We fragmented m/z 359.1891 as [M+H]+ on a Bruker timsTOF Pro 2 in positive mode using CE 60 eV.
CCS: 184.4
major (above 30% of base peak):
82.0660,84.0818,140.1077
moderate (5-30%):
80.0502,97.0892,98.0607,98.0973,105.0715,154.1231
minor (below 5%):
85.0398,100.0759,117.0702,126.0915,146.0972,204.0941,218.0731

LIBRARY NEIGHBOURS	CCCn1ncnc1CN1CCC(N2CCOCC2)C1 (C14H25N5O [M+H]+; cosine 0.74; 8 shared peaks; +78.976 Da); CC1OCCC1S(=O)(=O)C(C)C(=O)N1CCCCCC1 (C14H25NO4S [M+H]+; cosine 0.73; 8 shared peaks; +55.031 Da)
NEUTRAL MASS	358.1805
CANDIDATE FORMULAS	C19H26N4OS (-2.5 ppm), C19H23FN4O2 (+3.7 ppm), C13H28F2N4O3S (-8.9 ppm); 58 CHNOPSFCl formulas within 10 ppm
FORMULA	C19H23FN4O2
FRAGMENTS	140.1077 C8H14NO+; 126.0915 C7H12NO+; 100.0759 C5H10NO+; 98.0973 C6H12N+; 98.0607 C5H8NO+; 97.0892 C6H11N+; 84.0818 C5H10N+; 82.0660 C5H8N+
SMILES	N1(CC(=O)Nc2cc(C)nn2-c2ccccc2F)CCC(OCC=C)C1
NAME	N-[1-(2-fluorophenyl)-3-methyl-1H-pyrazol-5-yl]-2-[3-(prop-2-en-1-yloxy)pyrrolidin-1-yl]acetamide
